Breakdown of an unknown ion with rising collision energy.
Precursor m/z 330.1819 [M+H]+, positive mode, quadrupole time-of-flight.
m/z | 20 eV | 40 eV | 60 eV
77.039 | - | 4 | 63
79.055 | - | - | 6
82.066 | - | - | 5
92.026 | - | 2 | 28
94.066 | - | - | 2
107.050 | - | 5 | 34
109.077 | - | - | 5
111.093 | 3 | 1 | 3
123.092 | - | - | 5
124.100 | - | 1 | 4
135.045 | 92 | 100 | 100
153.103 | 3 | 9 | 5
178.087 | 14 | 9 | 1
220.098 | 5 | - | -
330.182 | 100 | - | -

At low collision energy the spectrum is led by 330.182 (C18H24N3O3+); at high energy, 135.045 (C8H7O2+) takes over.
Which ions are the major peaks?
178.087 C10H12NO2+, 135.045 C8H7O2+, 107.050 C7H7O+, 77.039 C6H5+
Deduce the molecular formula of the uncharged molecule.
C18H23N3O3
Structure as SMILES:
COc1ccc(C(=O)N2CCOCC2c2c(C)nn(C)c2C)cc1
